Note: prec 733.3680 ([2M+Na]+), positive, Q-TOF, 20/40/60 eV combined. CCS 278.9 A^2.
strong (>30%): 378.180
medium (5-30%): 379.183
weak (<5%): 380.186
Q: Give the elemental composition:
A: C20H25N3O3
